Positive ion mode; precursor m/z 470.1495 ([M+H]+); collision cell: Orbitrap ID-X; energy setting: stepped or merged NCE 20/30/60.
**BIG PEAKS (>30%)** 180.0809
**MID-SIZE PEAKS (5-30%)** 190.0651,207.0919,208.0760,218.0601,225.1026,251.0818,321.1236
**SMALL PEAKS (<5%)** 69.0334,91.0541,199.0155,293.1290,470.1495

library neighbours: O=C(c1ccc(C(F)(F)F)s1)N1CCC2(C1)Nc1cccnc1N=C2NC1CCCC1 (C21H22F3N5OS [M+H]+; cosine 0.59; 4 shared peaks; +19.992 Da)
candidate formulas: C18H19F4N9S (+0.4 ppm), C22H20F5N3O3 (-0.6 ppm), C27H20FN3O4 (-3.3 ppm), C23H24N3O6P (+4.2 ppm); 147 CHNOPSFCl formulas within 5 ppm
formula: C22H20F5N3O3
precursor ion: C22H21F5N3O3+
fragments: 321.1236 C19H17N2O3+, 251.0818 C15H11N2O2+, 225.1026 C14H13N2O+, 218.0601 C15H8NO+, 208.0760 C14H10NO+, 207.0919 C14H11N2+, 190.0651 C14H8N+, 180.0809 C13H10N+
rdbe: 12
class: Dibenzazepines
smiles: O=C(NCC(F)(F)C(F)(F)F)C(C)(C)C(=O)NC1C(=O)Nc2ccccc2-c2ccccc21
